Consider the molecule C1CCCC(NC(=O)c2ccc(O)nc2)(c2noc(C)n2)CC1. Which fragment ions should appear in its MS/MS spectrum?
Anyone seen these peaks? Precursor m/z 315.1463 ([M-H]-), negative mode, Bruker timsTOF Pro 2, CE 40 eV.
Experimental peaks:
83.0257 100 C3H3N2O-
94.0306 39 C5H4NO-
231.1145 20 C13H15N2O2-
93.0227 3
Collision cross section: 185.5
